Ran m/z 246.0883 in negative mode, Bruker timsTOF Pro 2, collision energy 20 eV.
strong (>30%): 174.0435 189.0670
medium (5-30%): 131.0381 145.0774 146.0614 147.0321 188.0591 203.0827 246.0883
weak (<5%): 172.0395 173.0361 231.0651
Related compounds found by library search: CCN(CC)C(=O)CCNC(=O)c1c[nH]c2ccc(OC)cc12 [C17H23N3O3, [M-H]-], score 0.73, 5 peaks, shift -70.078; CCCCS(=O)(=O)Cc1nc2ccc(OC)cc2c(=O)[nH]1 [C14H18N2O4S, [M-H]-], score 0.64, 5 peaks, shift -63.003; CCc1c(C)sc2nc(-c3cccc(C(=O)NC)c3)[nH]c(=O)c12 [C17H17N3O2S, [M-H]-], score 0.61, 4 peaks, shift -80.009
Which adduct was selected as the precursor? [M-H]-
Possible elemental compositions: C12H13N3O3 (-0.5 ppm), C7H16F3N3OS (-4.2 ppm), C9H14FN3O4 (-5.1 ppm), C10H12F3N3O (+9.4 ppm); 13 CHNOPSFCl formulas within 10 ppm
Which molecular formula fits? C12H13N3O3
Determine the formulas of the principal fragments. 189.0670 C10H9N2O2-; 188.0591 C10H8N2O2-; 174.0435 C9H6N2O2-
Can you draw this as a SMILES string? CNC(=O)Cc1noc(-c2cccc(O)c2C)n1
